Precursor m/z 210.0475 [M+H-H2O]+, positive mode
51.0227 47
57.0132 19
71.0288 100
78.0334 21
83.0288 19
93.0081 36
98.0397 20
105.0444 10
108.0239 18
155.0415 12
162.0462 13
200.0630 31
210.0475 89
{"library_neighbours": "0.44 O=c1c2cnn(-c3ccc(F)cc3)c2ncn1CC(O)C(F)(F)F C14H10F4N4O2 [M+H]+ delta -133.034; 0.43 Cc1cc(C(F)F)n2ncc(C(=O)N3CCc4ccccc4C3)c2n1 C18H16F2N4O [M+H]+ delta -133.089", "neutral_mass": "227.0506", "candidate_formulas": "C9H7F2N3O2 (+0.7 ppm), C10H11FNO2P (-1.6 ppm), C11H11ClFNO (-2.3 ppm), C6H8F3N3O3 (-4.3 ppm); 6 CHNOPSFCl formulas within 5 ppm", "formula": "C9H7F2N3O2", "fragments": "162.0462 C8H5FN3+", "smiles": "Cc1cc(C(F)F)n2ncc(C(=O)O)c2n1", "name": "7-(difluoromethyl)-5-methylpyrazolo[1,5-a]pyrimidine-3-carboxylic acid", "instrument": "Orbitrap ID-X", "collision_energy": "merged NCE 20/45/60"}
